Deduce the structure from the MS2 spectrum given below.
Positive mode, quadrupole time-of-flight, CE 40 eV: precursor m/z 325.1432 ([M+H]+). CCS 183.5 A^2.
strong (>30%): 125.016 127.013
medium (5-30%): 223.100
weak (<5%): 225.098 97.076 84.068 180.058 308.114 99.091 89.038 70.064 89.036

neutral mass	324.1353
fragments	223.100 C12H16ClN2+; 125.016 C7H6Cl+; 97.076 C5H9N2+
diagnostic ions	125.016 = chlorobenzyl
formula	C15H21ClN4O2
rdbe	7
groups	amide; imide; tertiary amine; urea; benzene ring; piperazine; aryl chloride
smiles	NC(=O)NC(=O)CCN1CCN(Cc2ccc(Cl)cc2)CC1
